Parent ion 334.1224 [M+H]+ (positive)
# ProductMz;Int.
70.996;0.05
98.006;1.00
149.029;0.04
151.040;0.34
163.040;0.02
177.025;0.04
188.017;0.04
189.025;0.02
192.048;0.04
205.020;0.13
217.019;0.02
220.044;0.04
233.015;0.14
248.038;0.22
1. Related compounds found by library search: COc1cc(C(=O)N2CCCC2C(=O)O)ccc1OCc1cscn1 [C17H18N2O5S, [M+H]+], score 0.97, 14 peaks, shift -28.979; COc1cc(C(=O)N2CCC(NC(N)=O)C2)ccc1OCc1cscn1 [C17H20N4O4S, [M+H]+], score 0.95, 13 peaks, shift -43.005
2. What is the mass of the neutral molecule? 333.1147
3. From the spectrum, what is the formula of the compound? C16H19N3O3S
4. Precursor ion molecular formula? C16H20N3O3S+
5. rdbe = 9
6. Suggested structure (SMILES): COc1cc(C(=O)N2CCC(N)C2)ccc1OCc1cscn1
7. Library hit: (3R)-1-{3-methoxy-4-[(1,3-thiazol-4-yl)methoxy]benzoyl}pyrrolidin-3-amine
8. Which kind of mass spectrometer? Bruker timsTOF Pro 2
9. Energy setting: 40 eV
10. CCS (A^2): 183.6
